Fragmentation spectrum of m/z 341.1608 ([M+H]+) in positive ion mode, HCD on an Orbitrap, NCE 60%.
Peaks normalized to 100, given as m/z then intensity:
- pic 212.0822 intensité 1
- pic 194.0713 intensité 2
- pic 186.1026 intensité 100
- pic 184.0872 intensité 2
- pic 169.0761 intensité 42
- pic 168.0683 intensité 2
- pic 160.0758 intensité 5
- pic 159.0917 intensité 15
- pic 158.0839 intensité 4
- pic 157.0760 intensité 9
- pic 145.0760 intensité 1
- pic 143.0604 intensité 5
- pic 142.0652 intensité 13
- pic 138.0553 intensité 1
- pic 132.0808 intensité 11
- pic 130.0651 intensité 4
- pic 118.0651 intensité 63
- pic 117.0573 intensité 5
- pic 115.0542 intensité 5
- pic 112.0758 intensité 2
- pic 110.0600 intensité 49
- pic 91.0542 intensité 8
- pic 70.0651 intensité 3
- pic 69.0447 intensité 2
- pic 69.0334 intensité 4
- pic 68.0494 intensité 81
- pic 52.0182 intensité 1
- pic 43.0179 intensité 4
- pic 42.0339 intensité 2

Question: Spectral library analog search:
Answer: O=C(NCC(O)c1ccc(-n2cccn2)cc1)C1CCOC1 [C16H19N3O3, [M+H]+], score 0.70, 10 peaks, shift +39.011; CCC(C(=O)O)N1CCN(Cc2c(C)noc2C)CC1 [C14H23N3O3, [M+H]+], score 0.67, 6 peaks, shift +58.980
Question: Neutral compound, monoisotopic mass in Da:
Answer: 340.1535
Question: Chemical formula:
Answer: C18H20N4O3
Question: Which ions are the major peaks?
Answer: 186.1026 C11H12N3+, 118.0651 C8H8N+, 68.0494 C4H6N+
Question: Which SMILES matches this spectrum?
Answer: Cc1noc(C)c1CC(=O)NCC(O)c1ccc(-n2cccn2)cc1
